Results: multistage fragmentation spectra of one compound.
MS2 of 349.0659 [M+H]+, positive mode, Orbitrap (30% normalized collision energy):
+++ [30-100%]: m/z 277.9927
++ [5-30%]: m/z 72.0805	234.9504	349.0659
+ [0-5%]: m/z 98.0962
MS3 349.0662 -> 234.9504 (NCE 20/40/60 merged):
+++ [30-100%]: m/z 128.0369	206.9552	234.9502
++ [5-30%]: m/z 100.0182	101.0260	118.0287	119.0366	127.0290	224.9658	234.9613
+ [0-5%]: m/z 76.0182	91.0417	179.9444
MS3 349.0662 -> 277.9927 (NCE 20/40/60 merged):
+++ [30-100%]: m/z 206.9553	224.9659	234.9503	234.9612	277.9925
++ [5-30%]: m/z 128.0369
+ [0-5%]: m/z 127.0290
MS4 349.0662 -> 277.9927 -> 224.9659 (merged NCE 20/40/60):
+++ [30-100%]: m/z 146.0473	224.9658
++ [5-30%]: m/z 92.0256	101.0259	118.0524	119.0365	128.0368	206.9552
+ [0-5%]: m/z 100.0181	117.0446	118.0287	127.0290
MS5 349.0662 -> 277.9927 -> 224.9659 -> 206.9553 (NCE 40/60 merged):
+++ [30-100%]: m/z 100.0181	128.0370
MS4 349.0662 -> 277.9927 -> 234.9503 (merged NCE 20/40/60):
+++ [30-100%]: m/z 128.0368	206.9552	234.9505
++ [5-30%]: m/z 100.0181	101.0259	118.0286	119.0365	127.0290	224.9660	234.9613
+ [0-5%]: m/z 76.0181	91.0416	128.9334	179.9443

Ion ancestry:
C15H18BrN4O+ -(C6H14N2)-> C9H4BrN2O+
C15H18BrN4O+ -(C4H9N)-> C11H9BrN3O+ -(C3H3N)-> C8H6BrN2O+ -(H2O)-> C8H4BrN2+
C15H18BrN4O+ -(C4H9N)-> C11H9BrN3O+ -(C2H5N)-> C9H4BrN2O+
formula: C15H17BrN4O
smiles: O=C(NCCN1CCCC1)c1cc(Br)c2nccnc2c1
